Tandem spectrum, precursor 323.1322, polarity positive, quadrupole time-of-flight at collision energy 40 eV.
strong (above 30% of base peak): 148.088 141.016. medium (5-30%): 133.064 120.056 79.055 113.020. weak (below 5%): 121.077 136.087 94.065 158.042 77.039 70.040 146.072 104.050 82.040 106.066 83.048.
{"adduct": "[M+H]+", "formula": "C15H16F2N4O2", "groups": "amide; alcohol; benzene ring; aryl fluoride", "smiles": "c1c(F)ccc(F)c1C(=O)NCC1CC(c2nnc[nH]2)CC1O", "name": "2,5-difluoro-N-{[(1S,2S,4R)-2-hydroxy-4-(4H-1,2,4-triazol-3-yl)cyclopentyl]methyl}benzamide"}
